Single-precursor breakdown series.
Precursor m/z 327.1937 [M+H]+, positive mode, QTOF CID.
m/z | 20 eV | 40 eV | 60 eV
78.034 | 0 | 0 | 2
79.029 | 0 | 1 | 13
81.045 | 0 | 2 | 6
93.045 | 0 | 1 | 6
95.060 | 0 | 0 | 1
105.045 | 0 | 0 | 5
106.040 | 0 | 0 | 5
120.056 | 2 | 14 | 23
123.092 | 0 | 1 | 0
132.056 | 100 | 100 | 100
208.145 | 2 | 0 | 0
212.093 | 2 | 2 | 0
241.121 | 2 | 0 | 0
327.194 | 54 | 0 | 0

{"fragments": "132.056 C7H6N3+; 120.056 C6H6N3+; 79.029 C4H3N2+", "formula": "C17H22N6O", "smiles": "CC(C)n1nccc1C1OCCC1NCc1cnc2cnccn12"}
